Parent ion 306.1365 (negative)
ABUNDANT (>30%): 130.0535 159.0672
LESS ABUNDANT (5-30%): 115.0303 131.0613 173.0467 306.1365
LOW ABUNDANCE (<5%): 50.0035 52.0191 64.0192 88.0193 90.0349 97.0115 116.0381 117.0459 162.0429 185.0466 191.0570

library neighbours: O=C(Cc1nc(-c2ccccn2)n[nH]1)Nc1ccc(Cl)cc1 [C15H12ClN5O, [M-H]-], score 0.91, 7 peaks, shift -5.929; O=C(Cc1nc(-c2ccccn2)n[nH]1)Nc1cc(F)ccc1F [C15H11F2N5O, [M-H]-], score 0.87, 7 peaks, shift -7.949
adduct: [M-H]-
candidate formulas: C17H17N5O (+1.5 ppm), C9H18F5N5O (+2.0 ppm), C13H22FNO6 (+2.2 ppm), C9H21N7O3S (+3.6 ppm), C16H22ClN3O (-4.4 ppm); 11 CHNOPSFCl formulas within 5 ppm
formula: C17H17N5O
fragments: 159.0672 C8H7N4-
name: N~1~-(3,5-DIMETHYLPHENYL)-2-[3-(2-PYRIDYL)-1H-1,2,4-TRIAZOL-5-YL]ACETAMIDE
smiles: Cc1cc(C)cc(NC(=O)Cc2nc(-c3ccccn3)n[nH]2)c1
instrument: Orbitrap ID-X, MSn scans merged into one pseudo-MS2
collision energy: NCE 20/30/40/60 merged
